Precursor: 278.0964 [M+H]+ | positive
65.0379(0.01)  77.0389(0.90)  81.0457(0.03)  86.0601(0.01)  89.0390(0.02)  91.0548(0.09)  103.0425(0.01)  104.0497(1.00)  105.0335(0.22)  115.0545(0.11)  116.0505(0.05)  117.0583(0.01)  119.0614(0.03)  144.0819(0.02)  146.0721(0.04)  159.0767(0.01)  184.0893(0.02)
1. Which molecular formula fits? C13H15N3O2S
2. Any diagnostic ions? 77.0389 = phenyl
3. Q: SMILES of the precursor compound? C=CCn1c(-c2ccccc2)nnc1S(=O)(=O)CC
4. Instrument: Bruker timsTOF Pro 2
5. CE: 60 eV
6. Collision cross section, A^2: 159.0
